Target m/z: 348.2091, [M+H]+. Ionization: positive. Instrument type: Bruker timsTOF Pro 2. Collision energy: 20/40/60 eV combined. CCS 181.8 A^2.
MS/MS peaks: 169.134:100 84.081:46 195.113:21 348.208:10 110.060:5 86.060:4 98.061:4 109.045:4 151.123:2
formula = C19H26FN3O2
smiles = CC(Cc1ccccc1F)NC(=O)N1CCCC(N2CCCC2=O)C1
name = N-[1-(2-fluorophenyl)propan-2-yl]-3-(2-oxopyrrolidin-1-yl)piperidine-1-carboxamide
